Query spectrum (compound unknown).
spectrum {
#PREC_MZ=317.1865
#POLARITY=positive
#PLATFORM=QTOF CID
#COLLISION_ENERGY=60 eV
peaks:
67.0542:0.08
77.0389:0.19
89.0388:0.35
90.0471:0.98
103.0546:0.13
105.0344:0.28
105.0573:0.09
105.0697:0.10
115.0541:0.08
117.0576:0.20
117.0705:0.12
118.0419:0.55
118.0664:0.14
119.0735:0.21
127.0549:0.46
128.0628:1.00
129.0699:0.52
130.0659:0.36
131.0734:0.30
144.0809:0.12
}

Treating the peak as [M+H]+ leaves a neutral of 317.1865 - 1.0073 = 316.1792 Da.
Q: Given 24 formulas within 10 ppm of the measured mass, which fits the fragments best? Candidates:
C18H24N2O3 +1.7 ppm, 100%
C12H25N6O2P +4.9 ppm, 75%
C16H21FN6 -6.2 ppm, 96%
C13H22F2N6O -9.8 ppm, 84%
m/z 105.0344 -> C7H5O+ (from C18H24N2O3); no match within C16H21FN6.
The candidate C18H24N2O3 wins on explained fragment intensity; error +1.7 ppm, RDBE 8.
Working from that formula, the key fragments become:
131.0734 C9H9N+, loss of C9H16NO3
130.0659 C9H8N+, loss of C9H17NO3
118.0419 C8H6O+, loss of C10H19N2O2
90.0471 C7H6+, loss of C11H19N2O3
89.0388 C7H5+, loss of C11H20N2O3
Parts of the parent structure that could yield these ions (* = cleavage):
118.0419 *Cc1ccc(C(*)=O)cc1
90.0471 *Cc1ccc(*)cc1
89.0388 *Cc1ccc(*)cc1
The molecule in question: N-{[4-(cyclopropylcarbamoyl)phenyl]methyl}-N-methyloxane-4-carboxamide (C18H24N2O3), SMILES CN(Cc1ccc(C(=O)NC2CC2)cc1)C(=O)C1CCOCC1.
